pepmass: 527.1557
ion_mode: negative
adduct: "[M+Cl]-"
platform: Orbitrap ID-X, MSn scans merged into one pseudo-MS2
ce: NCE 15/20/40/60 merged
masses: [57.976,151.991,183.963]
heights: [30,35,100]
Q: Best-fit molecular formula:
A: C23H32N4O4S2
Q: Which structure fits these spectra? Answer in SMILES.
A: Cc1sc(-c2noc(C3CC3)n2)cc1S(=O)(=O)N1CCC(C(=O)NC2CCC(C)CC2)CC1
